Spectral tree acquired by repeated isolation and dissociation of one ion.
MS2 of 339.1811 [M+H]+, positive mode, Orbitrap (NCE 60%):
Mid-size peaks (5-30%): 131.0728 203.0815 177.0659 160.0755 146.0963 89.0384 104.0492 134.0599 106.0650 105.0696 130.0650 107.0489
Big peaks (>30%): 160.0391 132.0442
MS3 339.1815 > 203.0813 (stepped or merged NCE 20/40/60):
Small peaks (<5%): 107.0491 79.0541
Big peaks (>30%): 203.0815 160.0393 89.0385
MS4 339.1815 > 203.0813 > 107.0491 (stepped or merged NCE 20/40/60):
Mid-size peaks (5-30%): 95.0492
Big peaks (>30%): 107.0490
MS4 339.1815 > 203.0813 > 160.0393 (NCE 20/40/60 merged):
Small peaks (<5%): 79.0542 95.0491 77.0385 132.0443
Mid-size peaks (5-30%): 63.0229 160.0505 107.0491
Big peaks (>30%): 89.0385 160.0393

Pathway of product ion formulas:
C19H23N4O2+ -(C8H12N2)-> C11H11N2O2+ -(C4H4N2O)-> C7H7O+
C19H23N4O2+ -(C8H12N2)-> C11H11N2O2+ -(C2H5N)-> C9H6NO2+
1. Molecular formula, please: C19H22N4O2
2. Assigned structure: CN1CCN(C(=O)c2ccc(CNC(N)=O)cc2)Cc2ccccc21
